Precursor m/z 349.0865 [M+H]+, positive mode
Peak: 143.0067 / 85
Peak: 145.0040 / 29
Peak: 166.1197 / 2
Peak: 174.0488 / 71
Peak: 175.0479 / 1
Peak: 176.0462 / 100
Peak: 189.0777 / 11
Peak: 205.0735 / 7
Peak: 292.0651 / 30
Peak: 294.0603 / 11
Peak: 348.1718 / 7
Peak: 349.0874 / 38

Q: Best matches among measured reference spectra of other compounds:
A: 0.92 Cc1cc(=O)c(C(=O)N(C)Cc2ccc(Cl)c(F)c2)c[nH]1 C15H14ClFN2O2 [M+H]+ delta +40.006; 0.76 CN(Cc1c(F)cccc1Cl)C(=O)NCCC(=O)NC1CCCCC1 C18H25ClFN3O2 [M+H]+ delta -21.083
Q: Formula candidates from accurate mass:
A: C8H16Cl2F2N8O (0.0 ppm), C16H14ClFN4O2 (+0.8 ppm), C11H17ClN6O3S (+6.0 ppm), C20H8N6O (+9.4 ppm); 112 CHNOPSFCl formulas within 10 ppm
Q: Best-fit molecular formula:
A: C16H14ClFN4O2
Q: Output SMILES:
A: CN(Cc1ccc(Cl)c(F)c1)C(=O)c1cnc2c(cnn2C)c1O
Q: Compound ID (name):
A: N-[(4-chloro-3-fluorophenyl)methyl]-4-hydroxy-N,1-dimethyl-1H-pyrazolo[3,4-b]pyridine-5-carboxamide
Q: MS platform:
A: Bruker timsTOF Pro 2
Q: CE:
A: 20 eV
Q: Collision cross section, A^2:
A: 180.6
